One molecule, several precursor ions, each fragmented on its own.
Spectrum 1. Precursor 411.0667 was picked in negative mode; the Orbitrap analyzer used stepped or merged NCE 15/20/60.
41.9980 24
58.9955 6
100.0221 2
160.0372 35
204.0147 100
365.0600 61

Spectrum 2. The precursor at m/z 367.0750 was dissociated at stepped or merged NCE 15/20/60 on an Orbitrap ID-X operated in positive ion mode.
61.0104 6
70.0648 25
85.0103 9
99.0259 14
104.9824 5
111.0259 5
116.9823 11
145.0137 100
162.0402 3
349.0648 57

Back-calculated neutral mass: 366.0685 from 411.0667 as [M+HCOO]-, 366.0677 from 367.0750 as [M+H]+.
{"formula": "C14H17F3N2O2S2", "fragments": "from the [M+H]+ precursor, 349.0648 C14H16F3N2OS2+, 145.0137 C6H9S2+, 116.9823 C4H5S2+, 99.0259 C5H7S+, 70.0648 C4H8N+", "smiles": "O=C(NCC1(O)CSCCSC1)Nc1ccc(C(F)(F)F)cc1"}
